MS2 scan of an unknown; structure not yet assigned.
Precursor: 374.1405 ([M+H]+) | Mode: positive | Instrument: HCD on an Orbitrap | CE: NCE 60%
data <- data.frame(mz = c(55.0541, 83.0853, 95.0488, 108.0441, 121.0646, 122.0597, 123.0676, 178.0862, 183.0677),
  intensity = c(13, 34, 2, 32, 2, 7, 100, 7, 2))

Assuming [M+H]+, what neutral mass results? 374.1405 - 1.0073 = 373.1332 Da.
Formula: C20H23NO4S, -4.2 ppm, RDBE 10 (one of 45 candidates at 5 ppm).
Assigned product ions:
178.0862 C10H12NO2+, loss of C10H12O2S
123.0676 C7H9NO+, loss of C13H15O3S
122.0597 C7H8NO+, loss of C13H16O3S
83.0853 C6H11+, loss of C14H13NO4S
55.0541 C4H7+, loss of C16H17NO4S
Rough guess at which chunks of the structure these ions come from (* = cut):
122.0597 *N(*)c1ccc(OC)cc1
83.0853 *C1CCCCC1
Answer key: N-(cyclohexylcarbonyl)-N-(4-methoxyphenyl)benzenesulfonamide (C20H23NO4S); SMILES COc1ccc(N(C(=O)C2CCCCC2)S(=O)(=O)c2ccccc2)cc1
